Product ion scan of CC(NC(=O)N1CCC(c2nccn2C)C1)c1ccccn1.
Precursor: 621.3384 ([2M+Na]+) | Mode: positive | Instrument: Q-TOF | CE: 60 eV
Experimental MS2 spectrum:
strong (>30%): 174.101 [C8H13N3Na+]
medium (5-30%): 322.164 [C16H21N5NaO+] 171.054 [C8H8N2NaO+] 103.124
weak (<5%): 86.097 84.081
CCS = 244.3
